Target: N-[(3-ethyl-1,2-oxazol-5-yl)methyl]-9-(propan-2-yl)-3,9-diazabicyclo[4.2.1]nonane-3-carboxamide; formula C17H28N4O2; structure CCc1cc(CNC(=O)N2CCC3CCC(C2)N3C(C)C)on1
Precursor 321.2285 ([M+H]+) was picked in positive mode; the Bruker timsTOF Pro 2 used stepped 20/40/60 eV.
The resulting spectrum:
79.055:2[C6H7+] 81.071:4[C6H9+] 82.067:3[C5H8N+] 97.040:9[C4H5N2O+] 110.061:3[C6H8NO+] 110.097:6[C7H12N+] 126.129:2[C8H16N+] 153.103:59[C8H13N2O+] 169.171:6[C10H21N2+] 195.150:16[C11H19N2O+] 279.182:2[C14H23N4O2+] 321.230:100[C17H29N4O2+]
